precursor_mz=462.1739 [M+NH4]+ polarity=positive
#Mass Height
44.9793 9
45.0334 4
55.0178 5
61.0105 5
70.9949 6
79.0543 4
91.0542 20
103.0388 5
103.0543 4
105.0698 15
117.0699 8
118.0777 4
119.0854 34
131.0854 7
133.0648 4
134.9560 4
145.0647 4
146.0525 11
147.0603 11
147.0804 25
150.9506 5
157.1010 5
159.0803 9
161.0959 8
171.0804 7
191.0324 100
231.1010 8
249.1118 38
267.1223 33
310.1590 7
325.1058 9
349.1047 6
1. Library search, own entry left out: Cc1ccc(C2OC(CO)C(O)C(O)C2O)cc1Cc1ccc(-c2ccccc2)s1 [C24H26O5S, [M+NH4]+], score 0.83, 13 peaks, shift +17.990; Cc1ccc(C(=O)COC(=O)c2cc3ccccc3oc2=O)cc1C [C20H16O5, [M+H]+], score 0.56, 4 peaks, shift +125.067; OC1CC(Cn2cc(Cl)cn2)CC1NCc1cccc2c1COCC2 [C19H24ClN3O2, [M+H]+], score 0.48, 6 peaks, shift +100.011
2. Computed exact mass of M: 444.1407
3. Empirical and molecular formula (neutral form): C24H25FO5S
4. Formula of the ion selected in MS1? C24H29FNO5S+
5. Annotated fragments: 267.1223 C14H19O5+; 249.1118 C14H17O4+; 191.0324 C11H8FS+; 147.0804 C10H11O+; 119.0854 C9H11+
6. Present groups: alcohol; benzene ring; thiophene; aryl fluoride
7. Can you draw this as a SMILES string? Cc1ccc(C2OC(CO)C(O)C(O)C2O)cc1Cc1ccc(-c2ccc(F)cc2)s1
8. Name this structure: Canagliflozin
9. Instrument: Orbitrap ID-X, MSn scans merged into one pseudo-MS2
10. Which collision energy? merged NCE 15/20/40/60
